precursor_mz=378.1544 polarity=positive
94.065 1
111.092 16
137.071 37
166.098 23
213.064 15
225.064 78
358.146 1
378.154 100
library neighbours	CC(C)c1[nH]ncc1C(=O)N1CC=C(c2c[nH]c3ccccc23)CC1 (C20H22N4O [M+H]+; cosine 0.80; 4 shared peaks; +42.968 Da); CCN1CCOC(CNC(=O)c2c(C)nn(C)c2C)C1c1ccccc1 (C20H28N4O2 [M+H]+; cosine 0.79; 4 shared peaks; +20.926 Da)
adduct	[M+H]+
formula	C18H18F3N5O
smiles	N#CC1CCN(C(=O)NCc2ccc(-n3ccc(C(F)(F)F)n3)cc2)CC1
instrument	Bruker timsTOF Pro 2
collision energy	20 eV
ccs	178.1
